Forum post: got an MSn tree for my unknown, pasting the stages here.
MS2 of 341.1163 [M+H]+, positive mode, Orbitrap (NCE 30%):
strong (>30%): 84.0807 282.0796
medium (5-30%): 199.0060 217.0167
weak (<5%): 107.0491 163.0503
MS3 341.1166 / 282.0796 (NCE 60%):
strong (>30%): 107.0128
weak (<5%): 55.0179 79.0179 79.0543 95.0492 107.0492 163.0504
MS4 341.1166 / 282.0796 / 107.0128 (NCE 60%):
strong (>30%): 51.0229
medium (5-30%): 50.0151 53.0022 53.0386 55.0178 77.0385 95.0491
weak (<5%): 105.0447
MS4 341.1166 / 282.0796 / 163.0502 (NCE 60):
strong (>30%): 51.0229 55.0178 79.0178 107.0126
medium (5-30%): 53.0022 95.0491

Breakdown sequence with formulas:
C15H21N2O5S+, minus C2H5NO gives C13H16NO4S+, minus C7H13NO2S gives C6H3O2+
{"formula": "C15H20N2O5S", "smiles": "CNC(=O)C1CCCCN1S(=O)(=O)c1cccc2c1OCCO2"}
